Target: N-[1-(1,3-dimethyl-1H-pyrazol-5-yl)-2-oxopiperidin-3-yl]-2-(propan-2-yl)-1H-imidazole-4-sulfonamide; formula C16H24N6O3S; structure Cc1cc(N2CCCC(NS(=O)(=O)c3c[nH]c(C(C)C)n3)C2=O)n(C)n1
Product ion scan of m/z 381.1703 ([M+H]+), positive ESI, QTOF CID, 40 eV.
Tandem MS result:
Big peaks [30-100%]:
164.119 [C9H14N3+]	179.130 [C9H15N4+]	207.125 [C10H15N4O+]	209.141 [C10H17N4O+]
Mid-size peaks [5-30%]:
111.092 [C6H11N2+]	113.071 [C5H9N2O+]	157.044 [C6H9N2OS+]	173.038
Ion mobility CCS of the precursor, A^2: 189.1
